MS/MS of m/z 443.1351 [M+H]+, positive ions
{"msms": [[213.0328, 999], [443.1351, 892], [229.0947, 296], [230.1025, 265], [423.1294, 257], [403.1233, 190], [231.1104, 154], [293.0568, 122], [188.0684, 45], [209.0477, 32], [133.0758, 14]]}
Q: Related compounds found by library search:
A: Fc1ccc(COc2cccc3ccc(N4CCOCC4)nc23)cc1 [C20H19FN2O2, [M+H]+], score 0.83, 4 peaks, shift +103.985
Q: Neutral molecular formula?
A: C19H21F3N4O3S
Q: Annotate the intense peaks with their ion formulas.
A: 423.1294 C19H21F2N4O3S+, 403.1233 C19H20FN4O3S+, 231.1104 C11H14F3N2+, 229.0947 C11H12F3N2+, 213.0328 C8H9N2O3S+
Q: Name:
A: 8-({4-[3-(TRIFLUOROMETHYL)PHENYL]PIPERAZIN-1-YL}SULFONYL)-1H,2H,3H,4H,5H-PYRROLO[1,2-A][1,4]DIAZEPIN-1-ONE
Q: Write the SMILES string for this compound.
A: C1CNC(=O)c2cc(S(=O)(=O)N3CCN(c4cccc(C(F)(F)F)c4)CC3)cn2C1
Q: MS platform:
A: Orbitrap ID-X
Q: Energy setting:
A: 20% (normalized)
